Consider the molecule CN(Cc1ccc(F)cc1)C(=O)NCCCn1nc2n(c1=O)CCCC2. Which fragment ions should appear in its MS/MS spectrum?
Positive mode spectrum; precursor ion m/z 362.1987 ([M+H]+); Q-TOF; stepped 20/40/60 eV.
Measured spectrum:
#1 82.066:0.040
#2 83.030:0.021
#3 109.046:0.448 C7H6F+
#4 140.087:0.297 C8H11FN+
#5 152.083:0.495
#6 178.099:0.021
#7 180.114:0.351
#8 223.120:1.000 C10H15N4O2+
#9 362.199:0.065 C18H25FN5O2+
CCS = 189.1
